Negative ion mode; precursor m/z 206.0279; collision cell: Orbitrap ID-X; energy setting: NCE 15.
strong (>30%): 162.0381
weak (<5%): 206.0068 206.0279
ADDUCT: [M-H]-
FORMULA: C10H9NO2S
FRAGMENTS: 162.0381 C9H8NS-
SMILES: Cc1ccnc2sc(C(=O)O)c(C)c12
